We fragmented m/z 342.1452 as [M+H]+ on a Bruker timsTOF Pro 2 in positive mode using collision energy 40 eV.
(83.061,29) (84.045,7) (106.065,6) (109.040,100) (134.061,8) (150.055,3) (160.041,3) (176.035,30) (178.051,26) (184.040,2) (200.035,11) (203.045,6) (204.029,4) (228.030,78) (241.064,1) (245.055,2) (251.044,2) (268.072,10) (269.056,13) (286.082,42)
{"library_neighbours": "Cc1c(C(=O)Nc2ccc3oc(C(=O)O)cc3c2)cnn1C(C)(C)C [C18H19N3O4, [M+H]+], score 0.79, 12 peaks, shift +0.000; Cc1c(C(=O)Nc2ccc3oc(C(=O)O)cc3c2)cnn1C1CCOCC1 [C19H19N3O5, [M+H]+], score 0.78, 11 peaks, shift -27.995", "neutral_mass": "341.1376", "formula": "C18H19N3O4", "fragments": "286.082 C14H12N3O4+, 269.056 C14H9N2O4+, 268.072 C14H10N3O3+, 178.051 C9H8NO3+, 176.035 C9H6NO3+, 134.061 C8H8NO+, 109.040 C5H5N2O+, 83.061 C4H7N2+", "smiles": "c1cc(NC(=O)c2cn(C(C)(C)C)nc2C)cc2cc(C(=O)O)oc12"}
